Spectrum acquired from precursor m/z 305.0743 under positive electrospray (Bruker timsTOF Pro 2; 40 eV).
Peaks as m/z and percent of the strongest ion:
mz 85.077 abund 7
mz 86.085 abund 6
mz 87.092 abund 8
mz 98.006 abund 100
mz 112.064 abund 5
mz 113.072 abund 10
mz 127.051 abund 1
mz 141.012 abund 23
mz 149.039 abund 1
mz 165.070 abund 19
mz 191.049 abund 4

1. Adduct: [M+H]+
2. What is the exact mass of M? 304.0664
3. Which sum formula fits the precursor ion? C10H17N4O3S2+
4. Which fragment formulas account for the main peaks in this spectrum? 165.070 C5H13N2O2S+, 141.012 C5H5N2OS+, 98.006 C4H4NS+
5. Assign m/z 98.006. C4H4NS+
6. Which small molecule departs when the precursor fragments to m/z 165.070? C5H4N2OS
7. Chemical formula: C10H16N4O3S2
8. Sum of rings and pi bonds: 5
9. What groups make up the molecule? sulfonamide; urea; piperazine; thiazole
10. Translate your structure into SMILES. CS(=O)(=O)N1CCN(C(=O)NCc2nccs2)CC1
